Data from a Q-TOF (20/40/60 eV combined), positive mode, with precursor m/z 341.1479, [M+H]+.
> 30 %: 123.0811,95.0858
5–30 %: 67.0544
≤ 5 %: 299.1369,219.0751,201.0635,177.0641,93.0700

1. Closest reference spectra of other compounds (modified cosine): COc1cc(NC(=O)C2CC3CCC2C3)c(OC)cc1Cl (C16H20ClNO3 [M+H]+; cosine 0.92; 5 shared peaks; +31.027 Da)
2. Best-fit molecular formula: C17H19F3N2O2
3. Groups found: amide, benzene ring, trifluoromethyl
4. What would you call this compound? N-[2-acetamido-5-(trifluoromethyl)phenyl]bicyclo[2.2.1]heptane-2-carboxamide
5. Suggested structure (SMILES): CC(=O)Nc1ccc(C(F)(F)F)cc1NC(=O)C1CC2CCC1C2
